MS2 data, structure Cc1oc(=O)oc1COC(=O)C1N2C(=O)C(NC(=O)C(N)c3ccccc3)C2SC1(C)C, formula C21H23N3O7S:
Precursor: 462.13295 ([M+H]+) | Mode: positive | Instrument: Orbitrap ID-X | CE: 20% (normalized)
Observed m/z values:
s [over 30%]:
106.06496, 160.04245, 174.05490
m [5 to 30%]:
113.02314, 192.04753, 272.05809
w [up to 5%]:
191.08109, 211.07103, 218.02702, 305.09488, 333.08932
